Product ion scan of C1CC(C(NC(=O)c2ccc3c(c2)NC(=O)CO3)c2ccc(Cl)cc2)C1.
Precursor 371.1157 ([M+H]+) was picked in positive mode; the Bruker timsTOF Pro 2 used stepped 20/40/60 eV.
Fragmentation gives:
tall, 30-100%	125.016 [C7H6Cl+] 179.063 [C11H12Cl+]
medium, 5-30%	193.061 [C9H9N2O3+]
short, 0-5%	67.054 [C5H7+] 89.039 [C7H5+] 150.055 [C8H8NO2+] 176.035 [C9H6NO3+]
CCS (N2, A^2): 193.7
